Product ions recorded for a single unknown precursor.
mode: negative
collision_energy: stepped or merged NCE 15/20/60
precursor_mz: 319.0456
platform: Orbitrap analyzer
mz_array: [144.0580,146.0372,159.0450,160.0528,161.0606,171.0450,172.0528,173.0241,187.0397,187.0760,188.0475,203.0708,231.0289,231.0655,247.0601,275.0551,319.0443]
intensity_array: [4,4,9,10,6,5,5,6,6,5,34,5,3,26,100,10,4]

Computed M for [M-H]-: 319.0456 + 1.0073 = 320.0529
Q: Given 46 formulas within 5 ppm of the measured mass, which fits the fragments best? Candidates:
C13H14F2O5S -0.4 ppm, 100%
C9H19ClFN2O3PS +0.7 ppm, 100%
C15H12O8 -1.1 ppm, 100%
C7H15F2N4O4PS +2.8 ppm, 100%
C16H13FO4S +3.2 ppm, 100%
Equal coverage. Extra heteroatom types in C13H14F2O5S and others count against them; C15H12O8 stands (-1.1 ppm, RDBE 10).
Working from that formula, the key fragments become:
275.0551 C14H11O6-, loss of carbon dioxide (CO2)
247.0601 C13H11O5-, loss of C2O3
231.0655 C13H11O4-, loss of C2O4
203.0708 C12H11O3-, loss of C3O5
187.0760 C12H11O2-, loss of C3O6
Bond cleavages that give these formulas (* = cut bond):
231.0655 *c1cc(C)c(-c2cc(OC)cc(O)c2*)c(=O)o1
Which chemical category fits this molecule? Benzene and substituted derivatives / Benzoic acids and derivatives
Conclusion: alternarian acid, C15H12O8, COc1cc(O)c(C(=O)O)c(-c2c(C)cc(C(=O)O)oc2=O)c1.
Positional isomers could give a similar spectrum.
